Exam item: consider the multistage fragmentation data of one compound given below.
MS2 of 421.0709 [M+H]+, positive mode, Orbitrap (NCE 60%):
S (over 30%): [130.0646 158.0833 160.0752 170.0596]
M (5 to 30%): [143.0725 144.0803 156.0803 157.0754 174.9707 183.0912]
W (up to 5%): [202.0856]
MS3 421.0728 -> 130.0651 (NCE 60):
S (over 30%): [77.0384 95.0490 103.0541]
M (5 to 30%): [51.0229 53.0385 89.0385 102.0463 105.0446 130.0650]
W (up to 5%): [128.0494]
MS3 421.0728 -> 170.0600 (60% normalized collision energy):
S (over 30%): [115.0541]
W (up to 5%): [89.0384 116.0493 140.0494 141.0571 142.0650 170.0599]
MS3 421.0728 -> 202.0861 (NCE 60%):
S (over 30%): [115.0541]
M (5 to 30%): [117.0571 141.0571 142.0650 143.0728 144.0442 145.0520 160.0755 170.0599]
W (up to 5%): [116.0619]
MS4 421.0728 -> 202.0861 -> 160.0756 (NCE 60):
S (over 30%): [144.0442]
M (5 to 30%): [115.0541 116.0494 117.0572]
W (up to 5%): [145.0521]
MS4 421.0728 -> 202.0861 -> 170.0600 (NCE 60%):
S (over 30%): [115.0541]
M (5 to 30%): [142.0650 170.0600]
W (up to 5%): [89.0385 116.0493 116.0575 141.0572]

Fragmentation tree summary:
C20H19Cl2N2O4+ -(C11H11Cl2NO4)-> C9H8N+
C20H19Cl2N2O4+ -(C9H11Cl2NO3)-> C11H8NO+
C20H19Cl2N2O4+ -(C8H7Cl2NO2)-> C12H12NO2+ -(C2H2O)-> C10H10NO+
C20H19Cl2N2O4+ -(C8H7Cl2NO2)-> C12H12NO2+ -(CH4O)-> C11H8NO+
1. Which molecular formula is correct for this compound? C20H18Cl2N2O4
2. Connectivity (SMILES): COC(=O)C(Cc1c[nH]c2ccccc12)NC(=O)COc1ccc(Cl)cc1Cl
